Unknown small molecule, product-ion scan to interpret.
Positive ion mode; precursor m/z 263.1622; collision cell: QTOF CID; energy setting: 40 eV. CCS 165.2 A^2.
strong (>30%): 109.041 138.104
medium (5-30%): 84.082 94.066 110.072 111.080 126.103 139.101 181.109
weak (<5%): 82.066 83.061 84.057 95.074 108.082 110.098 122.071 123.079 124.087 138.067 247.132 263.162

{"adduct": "[M+H]+", "neutral_mass": "262.1542", "precursor_ion": "C12H19N6O+", "fragments": "181.109 C8H13N4O+, 138.104 C7H12N3+, 126.103 C6H12N3+, 110.072 C5H8N3+, 109.041 C5H5N2O+", "formula": "C12H18N6O", "rdbe": "7", "groups": "amide; pyrazole", "smiles": "CC(C)c1nnc(CNC(=O)c2ccnn2C)n1C"}
